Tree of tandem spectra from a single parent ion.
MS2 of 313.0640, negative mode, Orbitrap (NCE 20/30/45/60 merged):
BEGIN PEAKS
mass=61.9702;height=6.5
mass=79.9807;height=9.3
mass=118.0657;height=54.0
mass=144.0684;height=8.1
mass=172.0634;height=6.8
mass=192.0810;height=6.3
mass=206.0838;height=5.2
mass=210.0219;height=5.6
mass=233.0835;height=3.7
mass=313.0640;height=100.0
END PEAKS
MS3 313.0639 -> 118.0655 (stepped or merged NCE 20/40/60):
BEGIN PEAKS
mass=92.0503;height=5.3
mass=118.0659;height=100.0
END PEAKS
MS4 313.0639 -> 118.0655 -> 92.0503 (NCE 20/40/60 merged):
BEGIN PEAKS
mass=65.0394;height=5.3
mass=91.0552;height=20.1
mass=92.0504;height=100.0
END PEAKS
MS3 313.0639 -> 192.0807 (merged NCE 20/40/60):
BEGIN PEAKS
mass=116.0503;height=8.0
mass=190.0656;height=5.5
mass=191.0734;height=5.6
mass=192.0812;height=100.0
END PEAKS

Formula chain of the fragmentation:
C16H13N2O3S- -(C8H5NO3S)-> C8H8N- -(C2H2)-> C6H6N-
C16H13N2O3S- -(C2H3NO3S)-> C14H10N-
Adduct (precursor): [M-H]-. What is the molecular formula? C16H14N2O3S. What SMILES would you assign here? c1ccccc1-c1noc(C)c1-c1ccc(S(N)(=O)=O)cc1. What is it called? Valdecoxib.
